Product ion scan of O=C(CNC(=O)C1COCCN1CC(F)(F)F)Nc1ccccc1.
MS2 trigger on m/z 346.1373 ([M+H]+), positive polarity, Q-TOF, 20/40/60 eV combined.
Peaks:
92.031 = 0.03 = C3H4F2N+
94.066 = 0.02
110.022 = 0.02 = C3H3F3N+
112.037 = 0.09 = C3H5F3N+
138.053 = 0.06 = C5H7F3N+
140.069 = 0.11 = C5H9F3N+
150.053 = 0.02 = C6H7F3N+
168.064 = 1.00 = C6H9F3NO+
225.085 = 0.03 = C8H12F3N2O2+
253.080 = 0.07 = C9H12F3N2O3+
Ion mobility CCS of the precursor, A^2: 176.1
